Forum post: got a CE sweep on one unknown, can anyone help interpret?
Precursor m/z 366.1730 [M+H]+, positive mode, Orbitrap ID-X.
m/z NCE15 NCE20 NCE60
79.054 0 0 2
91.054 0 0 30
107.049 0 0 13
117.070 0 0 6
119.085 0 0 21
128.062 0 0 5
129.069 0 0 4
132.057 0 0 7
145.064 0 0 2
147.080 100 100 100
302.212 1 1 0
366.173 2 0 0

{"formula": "C19H27NO4S", "smiles": "C1C(OCC)CC12CCN(S(=O)(=O)CCc1ccc3c(c1)CCO3)C2"}
